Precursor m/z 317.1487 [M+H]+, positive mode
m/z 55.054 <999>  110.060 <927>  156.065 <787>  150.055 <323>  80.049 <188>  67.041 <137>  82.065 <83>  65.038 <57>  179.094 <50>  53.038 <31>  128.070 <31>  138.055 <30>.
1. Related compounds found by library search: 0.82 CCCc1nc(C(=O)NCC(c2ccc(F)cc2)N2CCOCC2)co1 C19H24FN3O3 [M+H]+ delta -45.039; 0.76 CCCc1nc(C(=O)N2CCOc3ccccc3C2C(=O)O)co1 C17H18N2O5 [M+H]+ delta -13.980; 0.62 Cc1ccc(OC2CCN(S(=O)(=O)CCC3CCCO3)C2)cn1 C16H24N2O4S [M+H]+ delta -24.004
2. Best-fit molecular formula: C17H20N2O4
3. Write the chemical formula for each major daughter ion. 179.094 C10H13NO2+; 150.055 C8H8NO2+; 138.055 C7H8NO2+; 110.060 C6H8NO+; 82.065 C5H8N+; 80.049 C5H6N+; 67.041 C4H5N+; 65.038 C5H5+
4. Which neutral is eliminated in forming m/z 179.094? C7H8NO2
5. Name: 6-methoxy-2-methyl-4-(2-propyl-1,3-oxazole-4-carbonyl)-3,4-dihydro-2H-1,4-benzoxazine
6. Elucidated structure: CCCc1nc(C(=O)N2CC(C)Oc3ccc(OC)cc32)co1
7. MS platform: Orbitrap ID-X
8. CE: NCE 60
